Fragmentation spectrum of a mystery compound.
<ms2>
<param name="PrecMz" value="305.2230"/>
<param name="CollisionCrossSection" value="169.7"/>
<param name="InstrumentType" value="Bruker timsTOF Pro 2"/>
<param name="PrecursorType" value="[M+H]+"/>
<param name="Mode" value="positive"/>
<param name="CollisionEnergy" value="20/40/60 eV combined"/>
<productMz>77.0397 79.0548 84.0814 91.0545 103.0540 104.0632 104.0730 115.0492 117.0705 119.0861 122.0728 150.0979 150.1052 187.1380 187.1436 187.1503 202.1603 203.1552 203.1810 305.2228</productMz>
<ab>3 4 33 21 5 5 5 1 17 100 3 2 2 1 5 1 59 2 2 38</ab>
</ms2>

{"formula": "C18H28N2O2", "groups": "carboxylic acid, tertiary amine, benzene ring, piperidine", "smiles": "CCN(CC(=O)O)C1CCN(C(C)c2cccc(C)c2)CC1"}
